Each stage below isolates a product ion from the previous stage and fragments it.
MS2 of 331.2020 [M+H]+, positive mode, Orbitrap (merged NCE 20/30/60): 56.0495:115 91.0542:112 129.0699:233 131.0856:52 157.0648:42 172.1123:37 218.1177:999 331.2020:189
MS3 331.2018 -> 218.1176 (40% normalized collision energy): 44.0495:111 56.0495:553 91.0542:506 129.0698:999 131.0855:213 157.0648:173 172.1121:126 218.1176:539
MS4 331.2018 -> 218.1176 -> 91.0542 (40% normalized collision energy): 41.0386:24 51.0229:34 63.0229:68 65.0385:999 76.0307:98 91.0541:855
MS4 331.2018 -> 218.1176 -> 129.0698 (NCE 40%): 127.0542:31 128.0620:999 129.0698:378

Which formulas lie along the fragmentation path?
C19H27N2O3+ -(C6H11NO)-> C13H16NO2+ -(C6H9NO2)-> C7H7+
C19H27N2O3+ -(C6H11NO)-> C13H16NO2+ -(C3H7NO2)-> C10H9+
1. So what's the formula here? C19H26N2O3
2. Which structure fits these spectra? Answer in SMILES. CC(C(=O)NC1CCCC1)N1CC(C(=O)O)C(c2ccccc2)C1
